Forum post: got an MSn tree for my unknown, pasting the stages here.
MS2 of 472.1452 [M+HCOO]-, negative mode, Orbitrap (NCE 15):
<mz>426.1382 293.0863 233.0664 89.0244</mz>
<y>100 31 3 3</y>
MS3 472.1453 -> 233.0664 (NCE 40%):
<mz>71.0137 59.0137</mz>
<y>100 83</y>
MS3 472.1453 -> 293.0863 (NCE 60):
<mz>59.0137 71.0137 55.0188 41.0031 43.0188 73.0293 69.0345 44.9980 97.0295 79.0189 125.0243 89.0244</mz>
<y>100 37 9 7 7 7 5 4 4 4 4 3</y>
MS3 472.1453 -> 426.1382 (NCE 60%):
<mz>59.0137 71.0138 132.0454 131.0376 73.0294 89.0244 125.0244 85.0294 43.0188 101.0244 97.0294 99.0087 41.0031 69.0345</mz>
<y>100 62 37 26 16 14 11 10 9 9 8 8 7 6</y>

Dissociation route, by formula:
C20H26NO12- -(C11H13NO5)-> C9H13O7-
C20H26NO12- -(C9H9NO3)-> C11H17O9-
C20H26NO12- -(CH2O2)-> C19H24NO10-
formula: C19H25NO10
class: Carbohydrates and carbohydrate conjugates
smiles: OCC1(O)COC(OCC2OC(Oc3c[nH]c4ccccc34)C(O)C(O)C2O)C1O
